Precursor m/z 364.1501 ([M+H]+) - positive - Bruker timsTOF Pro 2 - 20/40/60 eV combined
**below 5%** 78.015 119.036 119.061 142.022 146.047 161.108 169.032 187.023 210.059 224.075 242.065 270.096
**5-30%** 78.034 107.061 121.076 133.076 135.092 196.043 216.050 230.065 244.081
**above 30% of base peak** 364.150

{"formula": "C16H16F3N7", "smiles": "FC(F)(F)c1nc(N2CCCN(c3ccccn3)CC2)c2nc[nH]c2n1"}
